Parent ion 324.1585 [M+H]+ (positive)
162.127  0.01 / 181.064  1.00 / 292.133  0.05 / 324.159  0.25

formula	C20H21NO3
rdbe	11
groups	ester, amide, methoxy, benzene ring, piperidine
smiles	c1ccccc1-c1ccc(C(=O)N2CCCC(C(=O)OC)C2)cc1
instrument	Orbitrap ID-X
collision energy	NCE 20
